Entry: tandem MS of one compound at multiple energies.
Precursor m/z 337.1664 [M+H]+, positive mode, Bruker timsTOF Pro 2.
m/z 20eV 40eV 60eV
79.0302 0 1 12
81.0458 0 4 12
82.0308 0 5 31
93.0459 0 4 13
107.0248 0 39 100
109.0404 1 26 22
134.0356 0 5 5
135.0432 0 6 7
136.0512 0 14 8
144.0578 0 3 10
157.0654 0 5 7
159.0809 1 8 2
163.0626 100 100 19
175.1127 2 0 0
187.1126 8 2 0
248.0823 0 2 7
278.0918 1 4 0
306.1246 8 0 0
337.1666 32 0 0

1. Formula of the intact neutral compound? C19H20N4O2
2. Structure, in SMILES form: CCOc1ccc(C2=CCN(c3ncnc4onc(C)c34)CC2)cc1
